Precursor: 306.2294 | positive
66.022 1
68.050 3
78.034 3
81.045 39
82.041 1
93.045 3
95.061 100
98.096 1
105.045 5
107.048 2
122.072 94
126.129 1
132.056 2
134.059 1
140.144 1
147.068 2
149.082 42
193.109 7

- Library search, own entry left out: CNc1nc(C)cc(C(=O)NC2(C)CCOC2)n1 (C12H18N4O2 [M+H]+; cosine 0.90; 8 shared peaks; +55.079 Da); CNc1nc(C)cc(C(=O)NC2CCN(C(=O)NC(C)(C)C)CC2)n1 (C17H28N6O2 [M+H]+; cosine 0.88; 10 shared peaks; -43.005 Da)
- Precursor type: [M+H]+
- Candidate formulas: C16H27N5O (+1.8 ppm), C16H35NS2 (+3.4 ppm), C14H32N3O2P (-3.6 ppm), C15H32ClN3O (-4.2 ppm), C13H31N5OS (-9.2 ppm); 7 CHNOPSFCl formulas within 10 ppm
- Write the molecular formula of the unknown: C16H27N5O
- The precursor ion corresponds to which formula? C16H28N5O+
- What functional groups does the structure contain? amide, tertiary amine, piperidine, pyrimidine
- SMILES: CCC1CCCCN1CCNC(=O)c1cc(C)nc(NC)n1
- Which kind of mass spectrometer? Bruker timsTOF Pro 2
- Which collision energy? 60 eV
- CCS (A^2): 180.2
